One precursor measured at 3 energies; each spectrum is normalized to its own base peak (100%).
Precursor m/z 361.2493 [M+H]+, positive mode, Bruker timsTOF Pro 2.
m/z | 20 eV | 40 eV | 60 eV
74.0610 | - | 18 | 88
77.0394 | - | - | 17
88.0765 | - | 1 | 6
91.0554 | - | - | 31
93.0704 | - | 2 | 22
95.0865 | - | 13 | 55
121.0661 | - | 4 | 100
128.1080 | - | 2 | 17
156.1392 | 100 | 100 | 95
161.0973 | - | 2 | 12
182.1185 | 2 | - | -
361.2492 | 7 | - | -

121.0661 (C8H9O+) becomes the base peak at high energy, while 156.1392 (C9H18NO+) holds that role at low energy.
Fragmentation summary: 161.0973 C11H13O+; 156.1392 C9H18NO+; 128.1080 C7H14NO+; 121.0661 C8H9O+; 95.0865 C7H11+; 93.0704 C7H9+; 91.0554 C7H7+; 77.0394 C6H5+
Elemental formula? C21H32N2O3
SMILES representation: COc1ccc(CC(C)CNC(=O)N2CCOCC(C3CCC3)C2)cc1
Substance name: 6-cyclobutyl-N-{2-[(4-methoxyphenyl)methyl]propyl}-1,4-oxazepane-4-carboxamide
